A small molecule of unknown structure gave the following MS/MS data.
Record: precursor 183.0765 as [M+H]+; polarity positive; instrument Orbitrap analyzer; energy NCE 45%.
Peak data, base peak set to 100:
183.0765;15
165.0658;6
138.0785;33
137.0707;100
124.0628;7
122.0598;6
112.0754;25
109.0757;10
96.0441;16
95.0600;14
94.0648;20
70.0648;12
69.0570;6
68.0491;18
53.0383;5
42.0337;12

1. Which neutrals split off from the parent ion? CH2O2 (formic acid (or H2O + CO)) to 137.0707
2. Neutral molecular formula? C8H10N2O3
3. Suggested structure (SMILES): Cc1nc(=O)[nH]c(C)c1CC(=O)O
